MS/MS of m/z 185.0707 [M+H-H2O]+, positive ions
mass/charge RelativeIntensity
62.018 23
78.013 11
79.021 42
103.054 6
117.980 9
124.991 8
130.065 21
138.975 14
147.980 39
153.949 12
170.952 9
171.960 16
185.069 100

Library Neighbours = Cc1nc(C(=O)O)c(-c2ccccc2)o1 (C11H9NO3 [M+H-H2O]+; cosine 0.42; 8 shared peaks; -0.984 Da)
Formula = C11H10N2O2
Smiles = Cc1c(-c2ccccc2)n[nH]c1C(=O)O
Instrument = Orbitrap ID-X
Collision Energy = NCE 20%
